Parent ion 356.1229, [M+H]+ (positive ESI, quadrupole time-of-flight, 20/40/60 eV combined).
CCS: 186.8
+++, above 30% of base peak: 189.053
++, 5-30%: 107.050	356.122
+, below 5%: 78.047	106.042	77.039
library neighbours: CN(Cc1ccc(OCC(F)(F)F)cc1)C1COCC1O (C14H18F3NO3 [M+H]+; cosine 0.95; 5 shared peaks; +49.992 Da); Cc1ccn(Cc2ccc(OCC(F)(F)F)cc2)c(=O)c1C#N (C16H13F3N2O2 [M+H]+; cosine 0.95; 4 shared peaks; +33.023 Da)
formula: C16H16F3N3O3
smiles: O=C(NCc1ccc(OCC(F)(F)F)cc1)c1nc(C)c(C)[nH]c1=O
